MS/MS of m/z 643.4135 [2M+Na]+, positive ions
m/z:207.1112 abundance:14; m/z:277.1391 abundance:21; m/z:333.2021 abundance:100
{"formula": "C14H26N6O2", "fragments": "333.2021 C14H26N6NaO2+; 277.1391 C10H18N6NaO2+; 207.1112 C9H16N2NaO2+", "smiles": "CNC(=O)CC1(O)CCCN(Cc2nnnn2C(C)(C)C)C1", "instrument": "Bruker timsTOF Pro 2", "collision_energy": "stepped 20/40/60 eV", "ccs": "248.9"}
